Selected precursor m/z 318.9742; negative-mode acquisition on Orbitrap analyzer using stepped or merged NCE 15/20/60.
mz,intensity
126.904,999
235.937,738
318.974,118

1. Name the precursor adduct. [M-H]-
2. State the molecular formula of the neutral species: C10H10FIN2O
3. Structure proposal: c1(F)cc(I)ccc1NC(=O)NC1CC1
4. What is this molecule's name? 1-Cyclopropyl-3-(2-fluoro-4-iodophenyl)urea
